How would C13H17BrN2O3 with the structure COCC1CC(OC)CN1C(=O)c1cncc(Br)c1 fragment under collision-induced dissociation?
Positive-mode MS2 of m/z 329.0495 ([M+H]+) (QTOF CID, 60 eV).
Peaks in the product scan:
above 30% of base peak: 155.9453 [C5H3BrN+]
5-30%: 183.9403 [C6H3BrNO+] 76.0189 [C5H2N+] 128.9348 169.9604 157.9603 [C5H5BrN+]
below 5%: 185.9557 [C6H5BrNO+] 105.9295
Ion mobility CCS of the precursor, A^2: 166.7
